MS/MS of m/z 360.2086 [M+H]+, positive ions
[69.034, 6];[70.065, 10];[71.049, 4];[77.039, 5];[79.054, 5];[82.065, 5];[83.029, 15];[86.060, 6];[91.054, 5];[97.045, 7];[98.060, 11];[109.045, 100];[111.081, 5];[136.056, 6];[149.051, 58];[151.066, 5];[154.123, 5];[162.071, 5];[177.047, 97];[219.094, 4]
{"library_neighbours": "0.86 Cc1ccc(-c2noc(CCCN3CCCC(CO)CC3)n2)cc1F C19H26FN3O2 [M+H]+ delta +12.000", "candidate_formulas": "C20H26FN3O2 (+1.2 ppm), C19H31ClFNO2 (-3.9 ppm), C14H28F3N3O4 (-5.2 ppm), C10H30ClN9OS (+8.5 ppm), C12H27F2N5O5 (+9.2 ppm); 40 CHNOPSFCl formulas within 10 ppm", "formula": "C20H26FN3O2", "precursor_ion": "C20H27FN3O2+", "fragments": "177.047 C9H6FN2O+, 149.051 C8H6FN2+, 109.045 C7H6F+, 97.045 C6H6F+, 70.065 C4H8N+", "diagnostic_ions": "109.045 = fluorobenzyl, 77.039 = phenyl", "smiles": "Cc1ccc(-c2noc(CCCN3CCC(C4(O)CC4)CC3)n2)cc1F", "instrument": "Bruker timsTOF Pro 2", "collision_energy": "60 eV", "ccs": "182.7"}
